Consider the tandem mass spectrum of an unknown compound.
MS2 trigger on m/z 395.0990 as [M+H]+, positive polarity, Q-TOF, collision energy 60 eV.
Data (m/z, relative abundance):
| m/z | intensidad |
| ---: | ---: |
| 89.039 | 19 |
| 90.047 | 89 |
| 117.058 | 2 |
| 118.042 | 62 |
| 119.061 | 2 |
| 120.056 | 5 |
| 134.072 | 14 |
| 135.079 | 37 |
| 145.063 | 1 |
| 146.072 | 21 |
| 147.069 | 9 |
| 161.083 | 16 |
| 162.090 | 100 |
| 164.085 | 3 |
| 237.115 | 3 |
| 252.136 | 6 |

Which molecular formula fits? C17H16F2N4O3S
Identify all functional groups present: amide, sulfone, benzene ring, pyrimidine
SMILES: Cc1[nH]c2ncnc(NC(=O)c3ccc(CS(=O)(=O)C(F)F)cc3)c2c1C
